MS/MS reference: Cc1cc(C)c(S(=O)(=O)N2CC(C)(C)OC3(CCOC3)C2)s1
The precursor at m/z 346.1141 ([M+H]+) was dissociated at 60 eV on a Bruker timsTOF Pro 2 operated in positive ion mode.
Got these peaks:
65.039 2 = C5H5+; 67.054 7 = C5H7+; 70.995 3; 77.039 9 = C6H5+; 78.046 4 = C6H6+; 82.066 3 = C5H8N+; 83.049 5 = C5H7O+; 84.081 100 = C5H10N+; 97.011 10 = C5H5S+; 98.019 8 = C5H6S+; 99.027 13 = C5H7S+; 111.027 11 = C6H7S+; 125.042 2; 127.021 9
CCS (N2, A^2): 177.8
